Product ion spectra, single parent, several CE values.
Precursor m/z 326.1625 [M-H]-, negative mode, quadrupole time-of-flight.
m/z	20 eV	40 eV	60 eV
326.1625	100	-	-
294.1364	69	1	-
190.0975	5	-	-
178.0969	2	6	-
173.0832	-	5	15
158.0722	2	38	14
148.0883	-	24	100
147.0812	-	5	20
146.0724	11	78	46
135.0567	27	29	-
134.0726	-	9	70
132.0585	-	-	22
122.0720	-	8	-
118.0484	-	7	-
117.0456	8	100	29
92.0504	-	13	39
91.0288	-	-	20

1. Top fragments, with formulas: 294.1364 C16H16N5O-, 158.0722 C9H8N3-, 146.0724 C8H8N3-, 135.0567 C7H7N2O-, 134.0726 C7H8N3-, 132.0585 C7H6N3-, 117.0456 C7H5N2-, 92.0504 C6H6N-
2. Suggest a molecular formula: C17H21N5O2
3. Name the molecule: 5-[(2S,4R)-2-(3-cyclopropyl-1H-1,2,4-triazol-5-yl)-4-methoxypyrrolidine-1-carbonyl]-2-methylpyridine
4. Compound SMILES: [nH]1nc(C2CC2)nc1C1CC(OC)CN1C(=O)c1ccc(C)nc1
